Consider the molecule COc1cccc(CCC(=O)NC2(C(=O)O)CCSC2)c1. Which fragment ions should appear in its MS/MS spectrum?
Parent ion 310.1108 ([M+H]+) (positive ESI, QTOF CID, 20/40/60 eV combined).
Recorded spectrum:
DOMINANT: m/z 163.076,148.044,135.081,121.065
INTERMEDIATE: m/z 264.106,131.017,120.057,105.071,103.055,102.038,91.055,87.027,85.011,79.055,77.039
MINOR: m/z 310.111
CCS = 163.2
